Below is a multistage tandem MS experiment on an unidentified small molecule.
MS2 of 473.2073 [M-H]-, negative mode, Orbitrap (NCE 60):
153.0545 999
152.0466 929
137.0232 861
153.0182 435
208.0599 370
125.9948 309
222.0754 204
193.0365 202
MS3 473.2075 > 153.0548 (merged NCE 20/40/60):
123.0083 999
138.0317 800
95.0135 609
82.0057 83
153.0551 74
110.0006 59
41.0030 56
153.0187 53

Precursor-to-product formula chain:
C28H29N2O5- -(C20H20N2O2)-> C8H9O3-
Which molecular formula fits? C28H30N2O5. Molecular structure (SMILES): CCN(C(=O)c1cc(OC)c(OC)c(OC)c1)C(c1ccc(OC)cc1)c1c[nH]c2ccccc12.
